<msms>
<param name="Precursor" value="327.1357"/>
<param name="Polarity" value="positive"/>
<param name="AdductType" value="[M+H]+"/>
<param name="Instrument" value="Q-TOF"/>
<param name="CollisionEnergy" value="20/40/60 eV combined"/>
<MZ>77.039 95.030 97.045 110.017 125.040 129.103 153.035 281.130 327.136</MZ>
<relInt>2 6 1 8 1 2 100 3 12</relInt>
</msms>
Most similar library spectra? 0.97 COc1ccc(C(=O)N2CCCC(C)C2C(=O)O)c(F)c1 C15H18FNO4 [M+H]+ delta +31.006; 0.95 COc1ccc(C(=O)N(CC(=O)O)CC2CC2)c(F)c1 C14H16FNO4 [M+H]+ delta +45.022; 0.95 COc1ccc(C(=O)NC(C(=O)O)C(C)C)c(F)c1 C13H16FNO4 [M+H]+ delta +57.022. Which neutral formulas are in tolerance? C19H14N6 (+1.3 ppm), C15H19FN2O5 (+1.9 ppm), C16H20F2N2OS (+6.1 ppm), C12H23FN2O5S (-8.4 ppm), C13H27O5PS (-10.0 ppm); 53 CHNOPSFCl formulas within 10 ppm. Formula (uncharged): C15H19FN2O5. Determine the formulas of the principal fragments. 153.035 C8H6FO2+; 110.017 C6H3FO+; 95.030 C6H4F+. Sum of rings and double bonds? 7. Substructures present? carboxylic acid, amide, alcohol, methoxy, tertiary amine, benzene ring, pyrrolidine. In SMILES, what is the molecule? COc1ccc(C(=O)N2CC(O)C(N(C)CC(=O)O)C2)c(F)c1.
